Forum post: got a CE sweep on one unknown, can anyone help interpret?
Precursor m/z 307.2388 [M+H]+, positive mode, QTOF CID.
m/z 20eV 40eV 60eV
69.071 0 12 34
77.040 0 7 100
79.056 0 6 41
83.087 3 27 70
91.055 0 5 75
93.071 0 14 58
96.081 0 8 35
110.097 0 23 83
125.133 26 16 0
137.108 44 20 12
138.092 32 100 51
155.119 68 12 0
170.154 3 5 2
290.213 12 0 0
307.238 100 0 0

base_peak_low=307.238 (C18H31N2O2+); base_peak_high=77.040 (C6H5+)
- Which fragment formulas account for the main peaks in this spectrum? 290.213 C18H28NO2+; 155.119 C8H15N2O+; 138.092 C8H12NO+; 137.108 C8H13N2+; 125.133 C9H17+; 110.097 C7H12N+; 96.081 C6H10N+; 93.071 C7H9+
- Identify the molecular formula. C18H30N2O2
- Compound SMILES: CC1CC(C(=O)NC2CCC(=O)NC2C2CC2)CC(C)(C)C1
